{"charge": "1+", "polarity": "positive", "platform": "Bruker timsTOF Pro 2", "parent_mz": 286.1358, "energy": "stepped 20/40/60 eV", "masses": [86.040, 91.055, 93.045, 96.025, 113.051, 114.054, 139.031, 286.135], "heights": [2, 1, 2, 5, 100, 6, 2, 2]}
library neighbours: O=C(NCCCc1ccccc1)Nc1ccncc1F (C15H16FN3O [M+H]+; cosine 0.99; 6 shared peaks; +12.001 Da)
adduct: [M+H]+
candidate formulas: C16H16FN3O (+2.7 ppm), C15H21ClFNO (-3.7 ppm), C12H22ClF2NO2 (-7.7 ppm), C12H25Cl2NO2 (+8.0 ppm); 21 CHNOPSFCl formulas within 10 ppm
formula: C16H16FN3O
precursor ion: C16H17FN3O+
fragments: 113.051 C5H6FN2+; 96.025 C5H3FN+
groups: urea; benzene ring; pyridine; aryl fluoride
smiles: O=C(NCC1CC1c1ccccc1)Nc1ccncc1F
